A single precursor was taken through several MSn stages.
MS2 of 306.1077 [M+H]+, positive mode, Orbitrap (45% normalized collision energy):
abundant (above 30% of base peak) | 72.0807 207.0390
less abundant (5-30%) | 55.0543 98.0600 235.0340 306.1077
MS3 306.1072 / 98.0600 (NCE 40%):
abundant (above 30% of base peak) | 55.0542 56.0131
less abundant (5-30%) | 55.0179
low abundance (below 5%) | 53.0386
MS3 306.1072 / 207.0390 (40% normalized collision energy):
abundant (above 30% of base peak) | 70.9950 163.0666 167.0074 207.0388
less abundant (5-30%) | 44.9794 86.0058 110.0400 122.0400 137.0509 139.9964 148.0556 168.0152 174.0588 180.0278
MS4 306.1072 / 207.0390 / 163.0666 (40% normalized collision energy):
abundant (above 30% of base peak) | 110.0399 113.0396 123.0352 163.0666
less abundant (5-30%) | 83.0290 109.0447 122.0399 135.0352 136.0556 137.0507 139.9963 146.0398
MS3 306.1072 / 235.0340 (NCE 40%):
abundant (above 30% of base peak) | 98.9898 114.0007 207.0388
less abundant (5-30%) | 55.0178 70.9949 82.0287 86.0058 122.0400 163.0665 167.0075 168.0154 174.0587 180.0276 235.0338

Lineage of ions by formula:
C15H17FN3OS+, minus C10H9FN2S gives C5H8NO+
C15H17FN3OS+, minus C5H9NO gives C10H8FN2S+, minus CS gives C9H8FN2+
C15H17FN3OS+, minus C4H9N gives C11H8FN2OS+
formula	C15H16FN3OS
smiles	O=C(Cc1csc(Nc2ccc(F)cc2)n1)N1CCCC1
